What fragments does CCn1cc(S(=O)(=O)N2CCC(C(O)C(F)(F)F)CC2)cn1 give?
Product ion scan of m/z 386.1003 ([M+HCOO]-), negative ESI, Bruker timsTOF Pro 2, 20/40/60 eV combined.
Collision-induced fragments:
77.9663 (6), 174.0332 (9), 174.0358 (2), 270.0918 (100), 340.0948 (20), 386.1021 (10)
